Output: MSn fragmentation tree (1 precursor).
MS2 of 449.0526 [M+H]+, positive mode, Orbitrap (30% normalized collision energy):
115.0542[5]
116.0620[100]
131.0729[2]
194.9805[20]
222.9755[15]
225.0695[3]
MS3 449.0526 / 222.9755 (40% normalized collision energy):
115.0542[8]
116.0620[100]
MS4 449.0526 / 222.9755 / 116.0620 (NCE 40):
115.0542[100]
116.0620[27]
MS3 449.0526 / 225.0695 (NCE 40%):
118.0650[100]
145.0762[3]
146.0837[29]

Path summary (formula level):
C20H22BrN2O3S+, minus C10H14N2O2S gives C10H8BrO+, minus CBrO gives C9H8+
C20H22BrN2O3S+, minus C10H9BrO gives C10H13N2O2S+
1. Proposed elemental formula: C20H21BrN2O3S
2. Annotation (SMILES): Brc1cccc(C2(C(=O)N3CCN(S(C)(=O)=O)c4ccccc4C3)CC2)c1
3. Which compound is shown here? 4-[1-(3-bromophenyl)cyclopropanecarbonyl]-1-methanesulfonyl-2,3,4,5-tetrahydro-1H-1,4-benzodiazepine
